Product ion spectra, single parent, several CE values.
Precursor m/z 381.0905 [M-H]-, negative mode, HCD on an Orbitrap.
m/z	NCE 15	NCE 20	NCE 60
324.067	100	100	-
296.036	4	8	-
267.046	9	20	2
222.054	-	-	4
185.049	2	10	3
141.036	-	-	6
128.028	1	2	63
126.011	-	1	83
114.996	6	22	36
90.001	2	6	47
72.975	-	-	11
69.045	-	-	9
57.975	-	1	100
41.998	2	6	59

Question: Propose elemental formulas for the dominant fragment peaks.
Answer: 128.028 C6H7ClN-; 57.975 CNS-; 41.998 CNO-
Question: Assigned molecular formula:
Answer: C15H19ClN6O2S
Question: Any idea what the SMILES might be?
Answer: CCn1c(CNc2cccc(Cl)c2)nnc1SCC(=O)NC(=O)NC
